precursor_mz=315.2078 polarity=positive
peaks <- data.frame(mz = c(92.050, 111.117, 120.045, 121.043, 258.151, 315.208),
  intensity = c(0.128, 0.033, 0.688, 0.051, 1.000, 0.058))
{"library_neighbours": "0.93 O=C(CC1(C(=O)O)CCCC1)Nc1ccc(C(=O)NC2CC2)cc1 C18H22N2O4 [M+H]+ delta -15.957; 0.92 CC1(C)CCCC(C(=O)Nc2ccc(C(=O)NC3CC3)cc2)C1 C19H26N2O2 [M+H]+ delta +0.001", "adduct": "[M+H]+", "formula": "C19H26N2O2", "smiles": "CC1(C)CCC(C(=O)Nc2ccc(C(=O)NC3CC3)cc2)CC1", "name": "N-cyclopropyl-4-(4,4-dimethylcyclohexaneamido)benzamide", "instrument": "Bruker timsTOF Pro 2", "collision_energy": "stepped 20/40/60 eV", "ccs": "191.5"}
